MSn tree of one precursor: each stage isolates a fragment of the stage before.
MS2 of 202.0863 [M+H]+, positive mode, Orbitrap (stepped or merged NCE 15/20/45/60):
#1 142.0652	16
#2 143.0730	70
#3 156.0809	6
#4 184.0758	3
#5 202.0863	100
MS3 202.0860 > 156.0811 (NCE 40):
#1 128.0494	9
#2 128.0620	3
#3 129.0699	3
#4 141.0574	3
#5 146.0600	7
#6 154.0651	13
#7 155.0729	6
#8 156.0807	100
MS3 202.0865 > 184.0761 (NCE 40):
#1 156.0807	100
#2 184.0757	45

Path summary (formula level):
C12H12NO2+ -(CH2O2)-> C11H10N+
C12H12NO2+ -(H2O)-> C12H10NO+
1. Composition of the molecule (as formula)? C12H11NO2
2. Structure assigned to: 3-(quinolin-7-yl)propanoic acid
3. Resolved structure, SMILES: O=C(O)CCc1ccc2cccnc2c1
